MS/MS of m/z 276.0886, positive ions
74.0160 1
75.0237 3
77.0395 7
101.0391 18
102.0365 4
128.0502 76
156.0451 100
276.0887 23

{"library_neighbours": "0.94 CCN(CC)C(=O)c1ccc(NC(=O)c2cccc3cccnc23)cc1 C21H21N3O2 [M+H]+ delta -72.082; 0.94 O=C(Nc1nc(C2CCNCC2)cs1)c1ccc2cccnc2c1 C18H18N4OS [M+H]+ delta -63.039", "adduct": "[M+H]+", "candidate_formulas": "C15H9N5O (+2.2 ppm), C11H14FNO6 (+2.9 ppm), C7H13F4N5S (-5.3 ppm); 27 CHNOPSFCl formulas within 10 ppm", "formula": "C15H9N5O", "diagnostic_ions": "77.0395 = phenyl", "groups": "benzene ring, pyridine", "smiles": "c1cnc2c(-c3nc(-c4cnccn4)no3)cccc2c1", "instrument": "Bruker timsTOF Pro 2", "collision_energy": "stepped 20/40/60 eV", "ccs": "158.8"}
